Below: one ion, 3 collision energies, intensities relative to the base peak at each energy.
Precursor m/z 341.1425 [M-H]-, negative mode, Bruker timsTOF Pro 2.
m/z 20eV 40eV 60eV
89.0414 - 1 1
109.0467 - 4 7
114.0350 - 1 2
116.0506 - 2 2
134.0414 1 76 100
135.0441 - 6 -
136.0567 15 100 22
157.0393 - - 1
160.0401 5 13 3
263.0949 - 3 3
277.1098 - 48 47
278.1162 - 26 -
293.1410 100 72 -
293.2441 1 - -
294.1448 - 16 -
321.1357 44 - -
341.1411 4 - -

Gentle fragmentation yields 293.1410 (C17H17N4O-) as the main ion, while stronger fragmentation makes 134.0414 (C8H5FN-) the main ion.
FRAGMENTS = 321.1357 C18H17N4O2-, 293.1410 C17H17N4O-, 277.1098 C16H13N4O-, 160.0401 C9H6NO2-, 136.0567 C8H7FN-, 134.0414 C8H5FN-
FORMULA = C18H19FN4O2
SMILES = CC(C)(C)c1ncc(NC(=O)C(=O)N2CCc3cccc(F)c32)cn1
